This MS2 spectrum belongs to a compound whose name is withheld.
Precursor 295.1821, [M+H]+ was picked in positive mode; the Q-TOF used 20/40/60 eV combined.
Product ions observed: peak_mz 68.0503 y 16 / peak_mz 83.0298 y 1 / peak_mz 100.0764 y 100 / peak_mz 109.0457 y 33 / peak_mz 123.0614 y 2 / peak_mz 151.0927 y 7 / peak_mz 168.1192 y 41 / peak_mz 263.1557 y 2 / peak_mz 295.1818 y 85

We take [M+H]+, so the intact neutral weighs 295.1821 - 1.0073 = 294.1748 Da.
14 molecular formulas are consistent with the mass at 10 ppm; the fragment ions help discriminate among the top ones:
C16H23FN2O2 +1.6 ppm, 91%
C13H24F2N2O3 -2.3 ppm, 50%
C19H22N2O +5.5 ppm, 50%
C9H20F2N8O +6.8 ppm, 75%
Formula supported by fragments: C16H23FN2O2, +1.6 ppm, RDBE 6.
Taking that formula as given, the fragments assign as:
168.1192 C10H15FN+, loss of C6H9NO2
151.0927 C10H12F+, loss of C6H12N2O2
109.0457 C7H6F+, loss of C9H18N2O2; fluorobenzyl
100.0764 C5H10NO+, loss of C11H14FNO
68.0503 C4H6N+, loss of C12H18FNO2
Portions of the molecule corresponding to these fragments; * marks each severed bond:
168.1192 *NCC(C)(C)c1ccccc1F
151.0927 *CC(C)(C)c1ccccc1F
100.0764 *C1CC(OC)CN1
68.0503 *C1CNC(*)C1
Record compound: (2S,4S)-N-[2-(2-fluorophenyl)-2-methylpropyl]-4-methoxypyrrolidine-2-carboxamide [C16H23FN2O2] COC1CNC(C(=O)NCC(C)(C)c2ccccc2F)C1
